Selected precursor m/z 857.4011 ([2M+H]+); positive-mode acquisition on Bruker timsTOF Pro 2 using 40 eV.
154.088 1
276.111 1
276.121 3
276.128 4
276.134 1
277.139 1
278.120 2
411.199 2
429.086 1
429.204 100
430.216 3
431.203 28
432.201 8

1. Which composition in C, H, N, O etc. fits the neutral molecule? C23H29ClN4O2
2. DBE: 11
3. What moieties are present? amide; lactam; benzene ring; pyrazole; aryl chloride
4. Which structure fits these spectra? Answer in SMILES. CC1(C)Cc2c(cnn2-c2ccccc2Cl)CN(C(=O)CCC2(C)CCC(=O)N2)C1
